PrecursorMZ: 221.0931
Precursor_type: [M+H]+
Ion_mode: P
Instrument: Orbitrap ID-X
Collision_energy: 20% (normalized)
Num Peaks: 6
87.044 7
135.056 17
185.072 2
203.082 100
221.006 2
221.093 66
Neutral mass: 220.0848. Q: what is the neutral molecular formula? C11H12N2O3. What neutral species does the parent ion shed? H2O (water) to 203.082. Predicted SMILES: C(CNc1nc2ccccc2o1)CC(=O)O.
